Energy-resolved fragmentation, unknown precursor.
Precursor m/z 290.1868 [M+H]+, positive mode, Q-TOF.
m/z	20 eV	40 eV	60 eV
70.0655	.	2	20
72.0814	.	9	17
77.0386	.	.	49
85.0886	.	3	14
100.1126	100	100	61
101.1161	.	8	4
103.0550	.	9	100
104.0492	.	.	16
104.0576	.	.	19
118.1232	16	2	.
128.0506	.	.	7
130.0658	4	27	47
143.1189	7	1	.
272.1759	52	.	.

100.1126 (C6H14N+) rules the low-energy spectrum, and 103.0550 (C8H7+) rules the high-energy one.
FRAGMENTS	272.1759 C16H22N3O+; 130.0658 C9H8N+; 118.1232 C6H16NO+; 104.0492 C7H6N+; 103.0550 C8H7+; 100.1126 C6H14N+; 85.0886 C5H11N+; 77.0386 C6H5+
FORMULA	C16H23N3O2
SMILES	CCN(CC(C)(C)O)C(=O)NC(C)c1cccc(C#N)c1
NAME	1-[1-(3-cyanophenyl)ethyl]-3-ethyl-3-(2-hydroxy-2-methylpropyl)urea
